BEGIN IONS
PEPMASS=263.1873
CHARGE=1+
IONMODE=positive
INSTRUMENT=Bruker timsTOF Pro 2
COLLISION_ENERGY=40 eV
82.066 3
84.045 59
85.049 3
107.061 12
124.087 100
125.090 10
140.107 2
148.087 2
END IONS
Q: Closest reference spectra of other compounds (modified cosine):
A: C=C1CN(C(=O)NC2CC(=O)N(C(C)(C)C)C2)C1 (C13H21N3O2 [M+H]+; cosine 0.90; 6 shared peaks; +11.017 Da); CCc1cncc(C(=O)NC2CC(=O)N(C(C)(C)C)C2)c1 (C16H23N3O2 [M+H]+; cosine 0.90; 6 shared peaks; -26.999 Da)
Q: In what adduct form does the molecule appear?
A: [M+H]+
Q: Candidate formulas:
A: C14H22N4O (+2.5 ppm), C12H27N2O2P (-3.8 ppm), C14H30S2 (+4.3 ppm), C13H26O5 (+7.6 ppm), C7H19FN10 (+8.4 ppm); 7 CHNOPSFCl formulas within 10 ppm
Q: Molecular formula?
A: C14H22N4O
Q: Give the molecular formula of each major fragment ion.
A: 124.087 C6H10N3+, 107.061 C6H7N2+, 84.045 C4H6NO+
Q: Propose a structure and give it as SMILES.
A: c1(C)cc(C)nc(NC2CC(=O)N(C(C)(C)C)C2)n1
